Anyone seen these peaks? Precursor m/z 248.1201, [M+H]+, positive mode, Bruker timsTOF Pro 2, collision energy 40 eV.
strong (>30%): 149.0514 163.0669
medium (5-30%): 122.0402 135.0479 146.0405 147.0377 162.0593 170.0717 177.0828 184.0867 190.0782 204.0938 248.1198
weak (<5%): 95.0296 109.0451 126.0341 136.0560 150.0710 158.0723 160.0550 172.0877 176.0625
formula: C13H14FN3O
smiles: CC1CN(c2ncnc3cccc(F)c23)CCO1
name: 5-fluoro-4-(2-methylmorpholin-4-yl)quinazoline
